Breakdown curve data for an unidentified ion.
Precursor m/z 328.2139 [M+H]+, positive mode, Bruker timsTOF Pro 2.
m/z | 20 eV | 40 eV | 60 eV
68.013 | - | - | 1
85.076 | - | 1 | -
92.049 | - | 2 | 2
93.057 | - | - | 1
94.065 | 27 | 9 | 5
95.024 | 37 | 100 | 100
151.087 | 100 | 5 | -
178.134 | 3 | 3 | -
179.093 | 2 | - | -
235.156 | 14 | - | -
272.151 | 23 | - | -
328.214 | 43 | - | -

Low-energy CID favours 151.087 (C8H11N2O+), whereas high-energy CID favours 95.024 (C4H3N2O+).
- Assign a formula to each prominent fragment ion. 272.151 C14H18N5O+, 235.156 C12H19N4O+, 151.087 C8H11N2O+, 95.024 C4H3N2O+, 94.065 C6H8N+
- Which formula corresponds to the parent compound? C18H25N5O
- What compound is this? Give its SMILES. C1CN(C(=O)c2cnn(C(C)(C)C)c2)CCN1Cc1cccnc1
- Compound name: 1-(1-tert-butyl-1H-pyrazole-4-carbonyl)-4-[(pyridin-3-yl)methyl]piperazine
